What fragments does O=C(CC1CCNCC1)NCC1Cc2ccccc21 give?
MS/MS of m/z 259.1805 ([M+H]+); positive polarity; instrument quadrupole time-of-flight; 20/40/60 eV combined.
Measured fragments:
- Major (> 30 %): 82.0658	115.0547	126.0918	259.1811
- Moderate (5–30 %): 80.0500	83.0498	91.0549	117.0704	134.0969
- Minor (≤ 5 %): 67.0424	105.0703	242.1546
CCS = 163.5
